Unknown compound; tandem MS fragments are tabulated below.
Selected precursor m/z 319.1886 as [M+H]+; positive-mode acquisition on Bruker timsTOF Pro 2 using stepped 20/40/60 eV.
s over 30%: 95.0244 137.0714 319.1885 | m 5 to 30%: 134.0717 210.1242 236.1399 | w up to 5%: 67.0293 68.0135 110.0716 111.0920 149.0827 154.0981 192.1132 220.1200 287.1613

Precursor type [M+H]+; M(neutral) = 319.1886 - 1.0073 = 318.1813 Da.
Searched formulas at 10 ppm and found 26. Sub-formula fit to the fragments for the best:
C12H23FN6O3 -0.8 ppm, 96%
C13H27N4O3P -2.4 ppm, 93%
C15H22N6O2 +2.8 ppm, 100%
C10H23ClN10 +5.5 ppm, 96%
C12H26N6O2S -7.8 ppm, 92%
Anyone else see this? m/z 287.1613 fits C14H19N6O+ from C15H22N6O2 but nothing from C10H23ClN10.
Most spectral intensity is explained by C15H22N6O2; it sits at +2.8 ppm with RDBE 8.
Fragment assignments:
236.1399 C12H18N3O2+, loss of C3H5N3
210.1242 C10H16N3O2+, loss of C5H7N3
137.0714 C7H9N2O+, loss of C8H14N4O
134.0717 C7H8N3+, loss of C8H15N3O2
95.0244 C4H3N2O+, loss of C11H20N4O
Solution: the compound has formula C15H22N6O2 and SMILES COC1CC(c2nc(C)n[nH]2)N(C(=O)c2cn(C(C)C)cn2)C1.
